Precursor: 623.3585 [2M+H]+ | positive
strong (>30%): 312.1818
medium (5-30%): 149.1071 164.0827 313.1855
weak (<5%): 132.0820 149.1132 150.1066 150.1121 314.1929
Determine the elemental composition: C17H21N5O
Propose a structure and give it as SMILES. Cn1cc(NC(=O)N2CCCC2c2cccnc2)c(C2CC2)n1
Identity: N-(3-cyclopropyl-1-methyl-1H-pyrazol-4-yl)-2-(pyridin-3-yl)pyrrolidine-1-carboxamide
Instrument: Bruker timsTOF Pro 2
Which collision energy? 40 eV
Collision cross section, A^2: 238.7
